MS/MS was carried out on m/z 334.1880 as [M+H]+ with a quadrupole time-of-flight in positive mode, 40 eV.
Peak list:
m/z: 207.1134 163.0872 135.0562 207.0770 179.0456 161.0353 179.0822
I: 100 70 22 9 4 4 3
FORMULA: C16H23N5O3
GROUPS: amide; pyrazole
SMILES: CCn1nc(C(=O)N(C)Cc2nc(C)no2)c2c1C(C)OC(C)C2
